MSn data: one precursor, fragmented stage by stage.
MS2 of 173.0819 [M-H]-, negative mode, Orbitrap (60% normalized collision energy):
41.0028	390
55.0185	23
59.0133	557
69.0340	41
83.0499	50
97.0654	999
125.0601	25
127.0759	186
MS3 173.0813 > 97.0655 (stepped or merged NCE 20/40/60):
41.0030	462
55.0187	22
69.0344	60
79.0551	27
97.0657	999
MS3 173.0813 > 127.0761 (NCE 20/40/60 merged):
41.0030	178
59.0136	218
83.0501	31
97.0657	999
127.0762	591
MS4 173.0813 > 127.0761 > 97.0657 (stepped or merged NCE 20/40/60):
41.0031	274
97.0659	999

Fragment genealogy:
C8H13O4- -(C2H4O3)-> C6H9O-
C8H13O4- -(CH2O2)-> C7H11O2- -(CH2O)-> C6H9O-
- Elemental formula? C8H14O4
- Propose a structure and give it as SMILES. C1COCCC1C(C)(O)C(=O)O
